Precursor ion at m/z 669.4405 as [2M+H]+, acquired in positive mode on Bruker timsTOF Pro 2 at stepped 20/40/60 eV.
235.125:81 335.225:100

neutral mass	334.2169
formula	C18H27FN4O
